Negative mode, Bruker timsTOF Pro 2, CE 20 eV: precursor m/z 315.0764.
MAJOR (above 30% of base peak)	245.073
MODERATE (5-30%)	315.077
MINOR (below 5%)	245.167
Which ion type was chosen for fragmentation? [M-H]-
Monoisotopic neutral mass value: 316.0835
How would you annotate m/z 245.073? C13H10FN2O2-
Identify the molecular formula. C14H12F4N2O2
From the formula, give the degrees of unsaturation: 8
Top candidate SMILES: O=C(c1cc2c(F)cccc2[nH]1)N1CCC(O)(C(F)(F)F)C1
